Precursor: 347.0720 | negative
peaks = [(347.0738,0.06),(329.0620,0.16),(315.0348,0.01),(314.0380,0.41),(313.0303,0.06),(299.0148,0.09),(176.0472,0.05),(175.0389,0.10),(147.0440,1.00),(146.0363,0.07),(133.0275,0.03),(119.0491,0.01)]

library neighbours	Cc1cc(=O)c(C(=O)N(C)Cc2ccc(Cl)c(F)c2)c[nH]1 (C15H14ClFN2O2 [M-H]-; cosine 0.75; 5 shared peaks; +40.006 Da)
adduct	[M-H]-
candidate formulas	C16H14ClFN4O2 (+1.0 ppm), C8H12F4N6O5 (-3.6 ppm), C9H16F4N6S2 (-6.1 ppm), C13H18ClFN4O2S (-8.7 ppm), C13H24Cl2FO3P (-9.0 ppm); 111 CHNOPSFCl formulas within 10 ppm
formula	C16H14ClFN4O2
precursor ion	C16H13ClFN4O2-
neutral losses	H2O (water) to 329.0620
smiles	CN(Cc1ccc(Cl)c(F)c1)C(=O)c1cnc2c(cnn2C)c1O
name	N-[(4-chloro-3-fluorophenyl)methyl]-4-hydroxy-N,1-dimethyl-1H-pyrazolo[3,4-b]pyridine-5-carboxamide
instrument	Bruker timsTOF Pro 2
collision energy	40 eV
ccs	180.8
